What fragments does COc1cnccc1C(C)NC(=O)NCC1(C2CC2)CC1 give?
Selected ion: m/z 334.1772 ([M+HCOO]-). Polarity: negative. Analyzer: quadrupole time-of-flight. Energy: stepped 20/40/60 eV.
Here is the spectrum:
Abundant (over 30%): 78.0343, 288.1715
Less abundant (5 to 30%): 117.0456
CCS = 183.0
